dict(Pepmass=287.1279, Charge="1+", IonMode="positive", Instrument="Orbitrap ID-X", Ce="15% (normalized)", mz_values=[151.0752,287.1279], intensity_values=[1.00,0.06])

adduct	[M+H]+
formula	C17H18O4
fragments	151.0752 C9H11O2+
groups	ketone; phenol; methoxy; benzene ring
smiles	COc1cccc(OC)c1CCC(=O)c1ccc(O)cc1
name	Cochinchinenin A
